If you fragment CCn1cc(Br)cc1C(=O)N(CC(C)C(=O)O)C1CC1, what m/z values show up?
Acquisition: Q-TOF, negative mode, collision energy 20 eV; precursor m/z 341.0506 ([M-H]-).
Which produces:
big peaks (over 30%): m/z 255.0140
mid-size peaks (5 to 30%): m/z 143.9453 226.9822 341.0509
small peaks (up to 5%): m/z 171.9767
